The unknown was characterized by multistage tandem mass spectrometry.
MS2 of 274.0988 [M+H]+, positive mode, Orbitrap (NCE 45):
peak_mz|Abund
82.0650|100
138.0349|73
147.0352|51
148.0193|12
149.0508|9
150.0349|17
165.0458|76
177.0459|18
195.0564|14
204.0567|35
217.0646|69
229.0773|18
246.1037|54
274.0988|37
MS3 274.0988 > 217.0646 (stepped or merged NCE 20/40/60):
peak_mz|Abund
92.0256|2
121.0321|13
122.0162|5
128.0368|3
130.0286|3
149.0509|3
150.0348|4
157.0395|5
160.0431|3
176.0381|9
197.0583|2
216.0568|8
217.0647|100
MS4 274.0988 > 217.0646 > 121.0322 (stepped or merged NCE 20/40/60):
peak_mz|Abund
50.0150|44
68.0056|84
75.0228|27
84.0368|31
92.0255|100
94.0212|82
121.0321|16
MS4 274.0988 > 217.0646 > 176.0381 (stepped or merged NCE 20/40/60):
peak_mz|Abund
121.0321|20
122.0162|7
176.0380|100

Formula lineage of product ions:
C14H13FN3O2+ -(C3H5O)-> C11H8FN3O+ -(C2H3N)-> C9H5FN2O+
- Deduce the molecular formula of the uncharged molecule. C14H12FN3O2
- Write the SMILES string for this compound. CCCc1nc(-c2nc3cccc(F)c3c(=O)[nH]2)co1
